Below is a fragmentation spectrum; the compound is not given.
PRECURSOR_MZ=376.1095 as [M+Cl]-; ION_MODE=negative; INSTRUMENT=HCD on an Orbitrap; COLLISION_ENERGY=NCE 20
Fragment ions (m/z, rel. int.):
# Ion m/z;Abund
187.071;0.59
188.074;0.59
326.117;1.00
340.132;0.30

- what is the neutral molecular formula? C15H23N3O4S
- Proposed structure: c1cc(S(N)(=O)=O)cc(C(=O)NCC2CCCN2CC)c1OC
- Name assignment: Levosulpiride
